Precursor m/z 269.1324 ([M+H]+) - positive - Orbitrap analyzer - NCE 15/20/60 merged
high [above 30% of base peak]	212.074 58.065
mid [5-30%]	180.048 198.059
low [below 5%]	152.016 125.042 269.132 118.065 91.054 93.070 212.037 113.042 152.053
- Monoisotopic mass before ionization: 268.1245
- Chemical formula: C13H20N2O2S
- Which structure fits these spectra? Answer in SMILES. COC(=O)c1c(N)sc2c1CC(C)(C)NC2(C)C
